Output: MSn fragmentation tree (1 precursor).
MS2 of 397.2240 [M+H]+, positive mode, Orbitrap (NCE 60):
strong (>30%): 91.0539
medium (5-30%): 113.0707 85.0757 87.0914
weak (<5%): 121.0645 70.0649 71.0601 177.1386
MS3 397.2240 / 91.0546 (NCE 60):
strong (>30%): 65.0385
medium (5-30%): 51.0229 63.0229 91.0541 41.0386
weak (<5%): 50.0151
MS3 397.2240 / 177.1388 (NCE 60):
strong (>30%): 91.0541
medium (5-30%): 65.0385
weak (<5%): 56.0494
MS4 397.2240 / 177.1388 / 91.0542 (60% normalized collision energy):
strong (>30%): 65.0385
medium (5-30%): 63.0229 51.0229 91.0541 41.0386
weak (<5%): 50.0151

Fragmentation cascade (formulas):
C22H29N4O3+, minus C15H22N4O3 gives C7H7+
C22H29N4O3+, minus C11H12N2O3 gives C11H17N2+, minus C4H10N2 gives C7H7+
FORMULA: C22H28N4O3
SMILES: COc1cccc(CNC(=O)N2CCN(C(=O)N(C)Cc3ccccc3)CC2)c1
